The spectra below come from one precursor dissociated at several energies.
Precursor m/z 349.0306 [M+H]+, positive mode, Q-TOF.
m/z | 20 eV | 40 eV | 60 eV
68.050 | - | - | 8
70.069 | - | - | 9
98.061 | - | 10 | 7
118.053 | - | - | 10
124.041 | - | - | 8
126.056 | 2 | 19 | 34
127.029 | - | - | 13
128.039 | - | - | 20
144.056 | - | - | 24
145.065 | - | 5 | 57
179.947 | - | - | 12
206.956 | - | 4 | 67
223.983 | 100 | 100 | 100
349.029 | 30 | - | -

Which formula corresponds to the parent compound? C14H13BrN4O2
Molecular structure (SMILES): CN1CCC(C(=O)Nc2ccc3cc(Br)cnc3n2)C1=O
